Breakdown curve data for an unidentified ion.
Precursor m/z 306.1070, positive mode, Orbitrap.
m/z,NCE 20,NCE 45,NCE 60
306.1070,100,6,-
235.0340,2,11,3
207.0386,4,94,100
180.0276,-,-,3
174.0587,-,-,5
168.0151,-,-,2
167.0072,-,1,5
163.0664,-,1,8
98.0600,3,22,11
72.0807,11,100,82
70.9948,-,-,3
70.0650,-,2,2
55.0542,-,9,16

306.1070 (C15H17FN3OS+) dominates at low energy and 207.0386 (C10H8FN2S+) at high energy.
adduct	[M+H]+
fragments	235.0340 C11H8FN2OS+, 207.0386 C10H8FN2S+, 98.0600 C5H8NO+, 72.0807 C4H10N+, 55.0542 C4H7+
formula	C15H16FN3OS
smiles	O=C(Cc1csc(Nc2ccc(F)cc2)n1)N1CCCC1
